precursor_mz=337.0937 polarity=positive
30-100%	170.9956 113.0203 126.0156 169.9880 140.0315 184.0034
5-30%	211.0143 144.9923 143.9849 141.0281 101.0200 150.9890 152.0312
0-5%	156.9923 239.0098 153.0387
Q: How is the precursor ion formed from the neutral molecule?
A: [M+H]+
Q: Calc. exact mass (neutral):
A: 336.0856
Q: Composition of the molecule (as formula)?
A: C15H14F2N4OS
Q: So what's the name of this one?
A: N-(1-cyanopropan-2-yl)-2-[(3,5-difluorophenyl)amino]-N-methyl-1,3-thiazole-4-carboxamide
Q: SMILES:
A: CC(CC#N)N(C)C(=O)c1csc(Nc2cc(F)cc(F)c2)n1
Q: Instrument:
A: Bruker timsTOF Pro 2
Q: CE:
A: 60 eV
Q: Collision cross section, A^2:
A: 175.8
